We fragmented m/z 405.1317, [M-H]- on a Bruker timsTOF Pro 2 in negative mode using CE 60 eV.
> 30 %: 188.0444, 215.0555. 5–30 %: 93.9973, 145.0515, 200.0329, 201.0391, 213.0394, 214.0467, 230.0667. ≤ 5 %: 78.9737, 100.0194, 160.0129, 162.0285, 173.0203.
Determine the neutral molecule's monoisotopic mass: 406.1399. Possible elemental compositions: C15H21F3N6O2S (-2.2 ppm), C15H32FO5PS2 (-5.7 ppm), C23H19F5O (+8.3 ppm), C16H27F4O3PS (+8.6 ppm); 172 CHNOPSFCl formulas within 10 ppm. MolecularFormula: C15H21F3N6O2S. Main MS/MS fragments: 230.0667 C8H7F3N5-, 215.0555 C8H6F3N4-, 93.9973 CH4NO2S-. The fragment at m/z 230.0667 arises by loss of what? C7H13NO2S. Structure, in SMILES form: Cc1c(NCC2CCN(S(C)(=O)=O)CC2)nn2c(C(F)(F)F)nnc2c1C.
